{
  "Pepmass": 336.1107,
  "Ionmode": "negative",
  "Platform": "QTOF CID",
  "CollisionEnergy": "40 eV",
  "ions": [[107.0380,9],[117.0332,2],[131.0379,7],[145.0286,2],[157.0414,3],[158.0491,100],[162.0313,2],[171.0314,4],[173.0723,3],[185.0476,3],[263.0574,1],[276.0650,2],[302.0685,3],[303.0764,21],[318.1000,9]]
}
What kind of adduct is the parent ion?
[M-H]-
Calculate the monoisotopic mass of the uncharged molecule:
337.1175
Provide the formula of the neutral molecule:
C17H15N5O3
Product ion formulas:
318.1000 C17H12N5O2-; 303.0764 C16H9N5O2-; 173.0723 C10H9N2O-
Identify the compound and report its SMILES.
NC(=O)c1ccncc1NC(=O)c1ccn(-c2ccc(OC)cc2)n1
